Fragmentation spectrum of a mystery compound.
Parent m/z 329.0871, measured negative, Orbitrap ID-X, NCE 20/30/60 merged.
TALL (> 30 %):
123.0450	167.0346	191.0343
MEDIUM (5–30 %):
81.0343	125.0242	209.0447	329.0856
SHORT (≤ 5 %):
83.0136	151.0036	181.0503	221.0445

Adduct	[M-H]-
Neutral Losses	C6H10O5 (an anhydrohexose) to 167.0346
Formula	C14H18O9
Smiles	CC(=O)c1c(O)cc(OC2OC(CO)C(O)C(O)C2O)cc1O
Name	Phloracetophenone 4'-O-glucoside
Reported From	Rhododendron ferrugineum, Bursera simaruba
